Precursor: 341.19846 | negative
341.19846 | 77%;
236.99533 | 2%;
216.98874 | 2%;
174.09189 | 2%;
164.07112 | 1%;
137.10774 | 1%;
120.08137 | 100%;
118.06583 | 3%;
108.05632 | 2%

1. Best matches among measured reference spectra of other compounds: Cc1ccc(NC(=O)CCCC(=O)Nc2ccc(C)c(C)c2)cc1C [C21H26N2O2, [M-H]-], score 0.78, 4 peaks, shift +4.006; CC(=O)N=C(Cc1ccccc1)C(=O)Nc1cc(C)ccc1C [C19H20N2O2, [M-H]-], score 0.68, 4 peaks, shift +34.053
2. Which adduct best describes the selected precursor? [M-H]-
3. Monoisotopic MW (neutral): 342.2056
4. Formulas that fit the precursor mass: C19H26N4O2 (+0.5 ppm), C14H26F4N4O (+4.3 ppm), C17H31N2O3P (-4.4 ppm), C18H30O6 (+4.4 ppm); 19 CHNOPSFCl formulas within 5 ppm
5. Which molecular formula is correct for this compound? C19H26N4O2
6. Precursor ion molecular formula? C19H25N4O2-
7. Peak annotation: 120.08137 C8H10N-
8. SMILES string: Cc1ccc(NC(=O)C(C)Nc2cnn(CC3CCCO3)c2)cc1C
9. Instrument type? Orbitrap ID-X
10. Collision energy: stepped or merged NCE 20/45/60
